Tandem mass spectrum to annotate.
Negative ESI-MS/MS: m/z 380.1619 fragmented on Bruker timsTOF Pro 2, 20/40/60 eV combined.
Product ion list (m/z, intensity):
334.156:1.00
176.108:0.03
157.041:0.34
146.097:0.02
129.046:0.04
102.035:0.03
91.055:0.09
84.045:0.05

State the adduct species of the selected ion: [M+HCOO]-
Formula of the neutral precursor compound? C20H21N3O2
SMILES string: N#Cc1cccc(CNC(=O)N2CCOC(Cc3ccccc3)C2)c1
